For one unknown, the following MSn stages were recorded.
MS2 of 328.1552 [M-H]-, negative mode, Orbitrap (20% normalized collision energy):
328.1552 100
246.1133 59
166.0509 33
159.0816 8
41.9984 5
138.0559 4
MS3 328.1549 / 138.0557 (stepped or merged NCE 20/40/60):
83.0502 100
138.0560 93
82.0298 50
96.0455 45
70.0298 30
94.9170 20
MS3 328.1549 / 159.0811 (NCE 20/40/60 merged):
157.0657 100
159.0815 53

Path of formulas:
C19H22NO4-, minus C12H14O2 gives C7H8NO2-
C19H22NO4-, minus C8H11NO3 gives C11H11O-
1. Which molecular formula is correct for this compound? C19H23NO4
2. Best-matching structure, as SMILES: Cc1ccc(C(O)CNC(=O)C2(c3ccccc3)CCOCC2)o1
